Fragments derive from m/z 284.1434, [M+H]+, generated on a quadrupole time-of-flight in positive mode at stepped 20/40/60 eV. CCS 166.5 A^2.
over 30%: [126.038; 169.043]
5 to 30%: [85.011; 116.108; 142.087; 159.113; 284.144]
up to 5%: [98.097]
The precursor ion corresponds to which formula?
C13H22N3O2S+
Based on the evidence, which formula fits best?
C13H21N3O2S
Assigned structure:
c1sc(C)nc1C(C)NC(=O)N1CCC(CO)CC1
